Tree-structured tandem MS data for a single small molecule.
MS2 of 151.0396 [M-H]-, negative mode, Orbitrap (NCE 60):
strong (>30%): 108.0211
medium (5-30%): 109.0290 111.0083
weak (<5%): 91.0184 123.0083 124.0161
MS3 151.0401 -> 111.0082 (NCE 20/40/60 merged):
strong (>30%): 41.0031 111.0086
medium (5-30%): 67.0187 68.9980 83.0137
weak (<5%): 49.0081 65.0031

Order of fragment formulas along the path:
C8H7O3- -(C3H4)-> C5H3O3-
FORMULA	C8H8O3
CLASS	Carbonyl compounds
SMILES	CC(=O)c1ccc(O)c(O)c1
NAME	3',4'-Dihydroxyacetophenone
